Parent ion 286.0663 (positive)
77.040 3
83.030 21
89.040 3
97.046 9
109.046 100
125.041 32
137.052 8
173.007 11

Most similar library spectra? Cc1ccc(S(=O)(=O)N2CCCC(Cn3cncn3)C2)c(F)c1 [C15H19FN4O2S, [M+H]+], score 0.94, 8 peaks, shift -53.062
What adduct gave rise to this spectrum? [M+H]+
What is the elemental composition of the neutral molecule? C11H12FN3O3S
What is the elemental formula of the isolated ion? C11H13FN3O3S+
Which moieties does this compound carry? sulfonamide, benzene ring, aryl fluoride
Structure, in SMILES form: CCc1nnc(NS(=O)(=O)c2ccc(C)cc2F)o1
Which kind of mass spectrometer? Bruker timsTOF Pro 2
CE: 40 eV
CCS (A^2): 158.3
